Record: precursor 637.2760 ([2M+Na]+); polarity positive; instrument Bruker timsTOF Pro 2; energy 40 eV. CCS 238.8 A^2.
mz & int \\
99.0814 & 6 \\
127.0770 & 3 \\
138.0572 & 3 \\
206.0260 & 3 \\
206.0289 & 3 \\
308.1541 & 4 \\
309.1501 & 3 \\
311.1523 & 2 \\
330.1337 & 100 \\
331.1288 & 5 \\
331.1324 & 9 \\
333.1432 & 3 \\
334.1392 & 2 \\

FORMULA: C16H21NO5
FRAGMENTS: 99.0814 C6H11O+
SMILES: Cc1cc(OCC(=O)O)ccc1NC(=O)C1(C)CCCOC1
